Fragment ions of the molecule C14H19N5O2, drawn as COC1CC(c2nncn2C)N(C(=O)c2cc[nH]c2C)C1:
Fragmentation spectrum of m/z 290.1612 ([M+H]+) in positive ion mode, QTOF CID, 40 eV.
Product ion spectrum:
108.0452, 100 C6H6NO+ / 100.0766, 16 C5H10NO+ / 84.0568, 34 C3H6N3+ / 80.0507, 2 C5H6N+
